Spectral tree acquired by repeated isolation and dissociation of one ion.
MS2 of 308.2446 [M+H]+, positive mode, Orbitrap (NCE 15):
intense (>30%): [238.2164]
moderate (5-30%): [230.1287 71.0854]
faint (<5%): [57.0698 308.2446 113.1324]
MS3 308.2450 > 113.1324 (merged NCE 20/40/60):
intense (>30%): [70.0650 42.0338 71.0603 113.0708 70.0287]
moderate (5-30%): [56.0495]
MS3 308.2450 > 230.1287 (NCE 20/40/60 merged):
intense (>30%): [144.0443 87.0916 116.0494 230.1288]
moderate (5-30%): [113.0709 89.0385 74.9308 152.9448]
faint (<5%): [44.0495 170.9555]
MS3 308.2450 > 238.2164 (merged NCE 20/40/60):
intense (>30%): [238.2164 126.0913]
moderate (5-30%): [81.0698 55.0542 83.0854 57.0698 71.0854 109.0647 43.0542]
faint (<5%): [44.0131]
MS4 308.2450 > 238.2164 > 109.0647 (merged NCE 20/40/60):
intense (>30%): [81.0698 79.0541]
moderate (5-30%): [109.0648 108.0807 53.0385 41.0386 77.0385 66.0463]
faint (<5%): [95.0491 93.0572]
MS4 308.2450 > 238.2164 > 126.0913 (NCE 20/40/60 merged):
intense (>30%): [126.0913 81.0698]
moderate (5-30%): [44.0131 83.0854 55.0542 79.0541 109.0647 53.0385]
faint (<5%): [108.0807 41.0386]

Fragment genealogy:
C16H30N5O+ -(C8H13N5O)-> C8H17+
C16H30N5O+ -(CH2N4)-> C15H28NO+ -(C8H19N)-> C7H9O+
C16H30N5O+ -(CH2N4)-> C15H28NO+ -(C8H16)-> C7H12NO+
formula: C16H29N5O
smiles: CC(C)CCCC(C)NC(=O)C1(n2cnnn2)CCCCC1
name: N-(6-methylheptan-2-yl)-1-(1H-tetrazol-1-yl)cyclohexanecarboxamide
